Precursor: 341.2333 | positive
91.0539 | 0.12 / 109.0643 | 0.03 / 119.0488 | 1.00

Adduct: [M+H]+
Formula: C20H28N4O
Precursor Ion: C20H29N4O+
Smiles: Cc1cc(C)n(CCN2CCCN(C(=O)c3ccccc3C)CC2)n1
Instrument: Orbitrap ID-X
Collision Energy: 60% (normalized)
